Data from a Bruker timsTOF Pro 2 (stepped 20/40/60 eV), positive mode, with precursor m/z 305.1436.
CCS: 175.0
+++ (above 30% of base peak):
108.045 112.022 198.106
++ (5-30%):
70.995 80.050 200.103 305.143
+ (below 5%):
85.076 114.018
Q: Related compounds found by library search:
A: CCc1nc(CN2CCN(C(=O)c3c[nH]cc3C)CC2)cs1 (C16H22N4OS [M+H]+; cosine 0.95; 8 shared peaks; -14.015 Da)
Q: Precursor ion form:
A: [M+H]+
Q: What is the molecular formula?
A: C15H20N4OS
Q: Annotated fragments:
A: 198.106 C9H16N3S+, 112.022 C5H6NS+, 108.045 C6H6NO+
Q: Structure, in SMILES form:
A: Cc1nc(CN2CCN(C(=O)c3c[nH]cc3C)CC2)cs1
